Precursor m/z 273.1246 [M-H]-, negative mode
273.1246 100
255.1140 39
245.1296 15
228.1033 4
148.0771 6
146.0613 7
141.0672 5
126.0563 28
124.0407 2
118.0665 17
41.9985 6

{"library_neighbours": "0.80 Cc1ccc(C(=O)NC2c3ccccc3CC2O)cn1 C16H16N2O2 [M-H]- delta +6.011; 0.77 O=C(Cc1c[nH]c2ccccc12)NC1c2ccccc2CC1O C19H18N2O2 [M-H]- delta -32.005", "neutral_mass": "274.1317", "candidate_formulas": "C15H18N2O3 (+0.5 ppm), C7H20ClFN6O2 (-0.6 ppm), C12H22ClF3O (+2.7 ppm), C10H19ClN6O (+3.6 ppm); 10 CHNOPSFCl formulas within 5 ppm", "formula": "C15H18N2O3", "smiles": "c12ccccc1CC(O)C2NC(=O)C1CCNC(=O)C1", "instrument": "Orbitrap ID-X", "collision_energy": "20% (normalized)"}
